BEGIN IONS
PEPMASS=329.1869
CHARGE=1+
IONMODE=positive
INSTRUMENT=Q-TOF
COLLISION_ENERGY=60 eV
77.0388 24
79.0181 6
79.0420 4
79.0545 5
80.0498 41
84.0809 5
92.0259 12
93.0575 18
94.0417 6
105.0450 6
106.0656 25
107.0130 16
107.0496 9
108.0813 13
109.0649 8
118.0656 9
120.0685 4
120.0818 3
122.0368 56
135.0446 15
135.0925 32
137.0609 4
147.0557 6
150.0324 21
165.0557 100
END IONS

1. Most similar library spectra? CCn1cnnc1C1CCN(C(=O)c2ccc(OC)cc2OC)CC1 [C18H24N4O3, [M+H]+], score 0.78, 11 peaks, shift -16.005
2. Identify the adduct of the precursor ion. [M+H]+
3. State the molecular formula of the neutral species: C19H24N2O3
4. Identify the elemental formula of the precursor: C19H25N2O3+
5. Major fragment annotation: 165.0557 C9H9O3+, 135.0925 C8H11N2+, 122.0368 C7H6O2+, 106.0656 C7H8N+, 80.0498 C5H6N+
6. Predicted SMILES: c1(C(=O)N(CC)C(CC)c2ccncc2)ccc(OC)cc1OC
7. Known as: N-ethyl-2,4-dimethoxy-N-[1-(pyridin-4-yl)propyl]benzamide
